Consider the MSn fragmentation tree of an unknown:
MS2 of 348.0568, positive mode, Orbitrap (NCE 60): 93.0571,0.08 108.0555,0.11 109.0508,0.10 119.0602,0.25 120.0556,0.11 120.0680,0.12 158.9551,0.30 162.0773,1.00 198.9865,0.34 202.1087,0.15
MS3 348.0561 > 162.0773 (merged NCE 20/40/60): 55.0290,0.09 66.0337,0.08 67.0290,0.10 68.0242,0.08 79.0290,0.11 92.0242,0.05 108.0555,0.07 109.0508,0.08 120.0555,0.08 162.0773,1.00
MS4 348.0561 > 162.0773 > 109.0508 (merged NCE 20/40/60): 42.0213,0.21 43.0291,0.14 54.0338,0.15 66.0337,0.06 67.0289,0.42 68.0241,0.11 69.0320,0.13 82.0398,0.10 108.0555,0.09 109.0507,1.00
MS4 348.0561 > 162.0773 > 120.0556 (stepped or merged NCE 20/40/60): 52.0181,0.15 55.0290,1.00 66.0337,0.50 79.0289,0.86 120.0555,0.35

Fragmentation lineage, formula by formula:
C13H15BrN7+ -(C6H7BrN2)-> C7H8N5+ -(C3H3N)-> C4H5N4+
C13H15BrN7+ -(C6H7BrN2)-> C7H8N5+ -(CH2N2)-> C6H6N3+
What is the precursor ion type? [M+H]+
Best-fit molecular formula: C13H14BrN7
Best-matching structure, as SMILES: Cc1cc(N2CC(Cn3cc(Br)cn3)C2)n2ncnc2n1
